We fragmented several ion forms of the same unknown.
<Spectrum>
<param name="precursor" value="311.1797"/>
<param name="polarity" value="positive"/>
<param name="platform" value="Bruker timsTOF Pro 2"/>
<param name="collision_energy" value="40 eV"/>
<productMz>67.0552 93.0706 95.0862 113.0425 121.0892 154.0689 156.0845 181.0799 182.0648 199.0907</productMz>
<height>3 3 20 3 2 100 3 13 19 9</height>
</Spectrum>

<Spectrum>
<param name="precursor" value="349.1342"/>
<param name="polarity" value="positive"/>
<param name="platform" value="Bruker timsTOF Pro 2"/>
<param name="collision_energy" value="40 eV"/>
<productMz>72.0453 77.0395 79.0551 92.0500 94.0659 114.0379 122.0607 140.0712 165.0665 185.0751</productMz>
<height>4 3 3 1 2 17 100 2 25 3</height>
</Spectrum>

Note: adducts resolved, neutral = 310.1724 from 311.1797 as [M+H]+, 310.1710 from 349.1342 as [M+K]+.
formula: C16H26N2O2S
fragments: from the [M+K]+ precursor, 122.0607 C7H8NO+; 114.0379 C5H8NS+; 79.0551 C6H7+; 77.0395 C6H5+; 72.0453 C3H6NO+
smiles: Cc1sc(CC(=O)NC2CCC(CO)CC2)nc1C(C)C
